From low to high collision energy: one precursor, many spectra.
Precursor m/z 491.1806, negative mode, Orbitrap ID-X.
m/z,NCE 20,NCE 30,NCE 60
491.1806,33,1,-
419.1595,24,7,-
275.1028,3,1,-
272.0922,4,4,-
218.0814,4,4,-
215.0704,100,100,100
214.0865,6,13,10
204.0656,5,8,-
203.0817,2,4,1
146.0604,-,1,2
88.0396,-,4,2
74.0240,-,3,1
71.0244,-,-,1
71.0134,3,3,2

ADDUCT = [M-H]-
FORMULA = C27H28N2O7
SMILES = Cc1c(OCC(=O)NC(Cc2ccccc2)C(=O)NCCC(=O)O)ccc2c3c(c(=O)oc12)CCC3
NAME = EiM07-17364
